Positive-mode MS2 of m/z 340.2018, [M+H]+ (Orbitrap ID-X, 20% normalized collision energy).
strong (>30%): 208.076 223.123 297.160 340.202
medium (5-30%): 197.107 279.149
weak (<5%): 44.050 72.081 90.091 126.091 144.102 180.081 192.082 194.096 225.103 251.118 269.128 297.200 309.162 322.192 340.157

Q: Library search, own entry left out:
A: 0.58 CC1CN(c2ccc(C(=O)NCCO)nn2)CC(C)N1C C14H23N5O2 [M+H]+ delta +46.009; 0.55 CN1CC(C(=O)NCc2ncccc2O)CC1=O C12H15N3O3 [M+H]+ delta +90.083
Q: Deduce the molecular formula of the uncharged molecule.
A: C20H25N3O2
Q: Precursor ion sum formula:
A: C20H26N3O2+
Q: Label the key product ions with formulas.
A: 297.160 C18H21N2O2+; 223.123 C15H15N2+; 208.076 C14H10NO+
Q: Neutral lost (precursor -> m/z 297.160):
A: C2H5N
Q: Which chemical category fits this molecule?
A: Lysergic acids and derivatives
Q: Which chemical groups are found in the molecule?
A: amide; alcohol; tertiary amine; benzene ring; indole
Q: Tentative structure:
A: C1c2c[nH]c3cccc(c23)C2=CC(C(=O)NC(CC)CO)CN(C)C12
Q: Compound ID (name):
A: methylergonovine
